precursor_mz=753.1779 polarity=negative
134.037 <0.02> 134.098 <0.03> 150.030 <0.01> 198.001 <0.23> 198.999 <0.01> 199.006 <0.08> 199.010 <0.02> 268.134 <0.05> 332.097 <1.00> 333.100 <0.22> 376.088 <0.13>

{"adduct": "[2M-H]-", "neutral_mass": "377.0933", "formula": "C18H19NO6S", "fragments": "332.097 C17H18NO4S-; 134.098 C9H12N-", "smiles": "Cc1cc(C)cc(N(C)S(=O)(=O)c2cc3c(c(C(=O)O)c2)OCCO3)c1", "name": "7-[(3,5-dimethylphenyl)(methyl)sulfamoyl]-2,3-dihydro-1,4-benzodioxine-5-carboxylic acid", "instrument": "Bruker timsTOF Pro 2", "collision_energy": "40 eV", "ccs": "258.0"}
